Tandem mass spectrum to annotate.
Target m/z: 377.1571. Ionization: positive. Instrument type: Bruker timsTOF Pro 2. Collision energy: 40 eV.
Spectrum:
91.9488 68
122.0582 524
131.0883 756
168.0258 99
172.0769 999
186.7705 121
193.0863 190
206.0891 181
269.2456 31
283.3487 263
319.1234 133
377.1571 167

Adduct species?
[M+Na]+
Exact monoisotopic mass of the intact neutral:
354.1692
m/z 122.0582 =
C5H9NNaO+
Write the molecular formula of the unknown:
C19H22N4O3
rdbe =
11
Give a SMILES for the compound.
COC1CC(c2nnc(C)o2)N(C(=O)c2cc3c(C)cc(C)cc3[nH]2)C1
